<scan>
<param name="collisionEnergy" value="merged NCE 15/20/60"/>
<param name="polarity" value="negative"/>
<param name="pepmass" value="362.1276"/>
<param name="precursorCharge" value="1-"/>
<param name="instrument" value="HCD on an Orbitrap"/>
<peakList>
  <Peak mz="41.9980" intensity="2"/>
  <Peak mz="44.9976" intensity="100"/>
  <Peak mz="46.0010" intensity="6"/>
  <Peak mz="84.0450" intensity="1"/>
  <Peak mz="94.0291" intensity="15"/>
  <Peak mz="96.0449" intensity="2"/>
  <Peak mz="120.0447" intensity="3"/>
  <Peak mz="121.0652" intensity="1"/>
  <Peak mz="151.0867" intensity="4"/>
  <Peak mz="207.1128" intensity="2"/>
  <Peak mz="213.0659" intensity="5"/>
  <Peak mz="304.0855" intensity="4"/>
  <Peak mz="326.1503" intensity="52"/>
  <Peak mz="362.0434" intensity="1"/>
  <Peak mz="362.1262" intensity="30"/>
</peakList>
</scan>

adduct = [M+Cl]-
neutral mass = 327.1583
formula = C18H21N3O3
fragments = 326.1503 C18H20N3O3-; 213.0659 C12H9N2O2-; 94.0291 C5H4NO-
name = 1-[2-(MORPHOLIN-4-YL)ETHYL]-6-OXO-N-PHENYL-1,6-DIHYDROPYRIDINE-3-CARBOXAMIDE
smiles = O=C(Nc1ccccc1)c1ccc(=O)n(CCN2CCOCC2)c1
